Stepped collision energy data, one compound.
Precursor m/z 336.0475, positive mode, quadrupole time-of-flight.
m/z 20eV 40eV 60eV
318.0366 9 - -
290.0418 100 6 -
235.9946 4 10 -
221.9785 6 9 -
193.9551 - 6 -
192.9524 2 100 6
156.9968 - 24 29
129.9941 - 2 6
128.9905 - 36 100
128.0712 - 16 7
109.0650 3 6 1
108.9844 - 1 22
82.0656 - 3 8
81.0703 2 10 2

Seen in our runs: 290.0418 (C12H14ClFNO2S+) tops the low-energy scan, 128.9905 (C6H3ClF+) tops the high-energy scan.
ADDUCT: [M+H]+
FORMULA: C13H15ClFNO4S
SMILES: CC1CCC(C(=O)O)CN1S(=O)(=O)c1cccc(Cl)c1F
NAME: 1-(3-chloro-2-fluorobenzenesulfonyl)-6-methylpiperidine-3-carboxylic acid
